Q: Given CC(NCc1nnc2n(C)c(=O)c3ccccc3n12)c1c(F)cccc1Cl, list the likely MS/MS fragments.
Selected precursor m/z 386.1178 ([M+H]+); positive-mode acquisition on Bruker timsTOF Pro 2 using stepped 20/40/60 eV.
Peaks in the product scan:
201.0781 100
213.0777 45 C11H9N4O+
157.0224 41 C8H7ClF+
186.0503 21
144.0450 10
386.1190 7 C19H18ClFN5O+
230.1048 7
137.0161 6
101.0391 5 C8H5+
116.0503 5
132.0453 5
121.0454 4 C8H6F+
185.0721 3
145.0423 3
CCS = 183.3
